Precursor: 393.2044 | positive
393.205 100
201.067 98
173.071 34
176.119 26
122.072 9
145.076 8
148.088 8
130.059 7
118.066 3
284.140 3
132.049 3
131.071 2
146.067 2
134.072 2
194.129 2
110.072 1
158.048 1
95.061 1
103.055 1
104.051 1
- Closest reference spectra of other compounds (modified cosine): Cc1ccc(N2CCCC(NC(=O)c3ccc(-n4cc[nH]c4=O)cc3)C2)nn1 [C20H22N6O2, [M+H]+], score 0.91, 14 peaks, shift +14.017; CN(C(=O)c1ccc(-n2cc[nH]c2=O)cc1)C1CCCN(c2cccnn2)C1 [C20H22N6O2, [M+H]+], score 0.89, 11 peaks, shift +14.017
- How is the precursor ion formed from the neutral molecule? [M+H]+
- Candidate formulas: C18H33O7P (+1.9 ppm), C21H24N6O2 (+2.7 ppm), C13H23F3N10O (-9.5 ppm); 85 CHNOPSFCl formulas within 10 ppm
- What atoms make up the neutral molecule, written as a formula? C21H24N6O2
- Propose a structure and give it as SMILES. Cc1ccc(N2CCCC(NC(=O)c3ccc(-n4c(C)c[nH]c4=O)cc3)C2)nn1
- Which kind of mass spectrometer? Bruker timsTOF Pro 2
- Collision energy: 20/40/60 eV combined
- CCS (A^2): 190.8
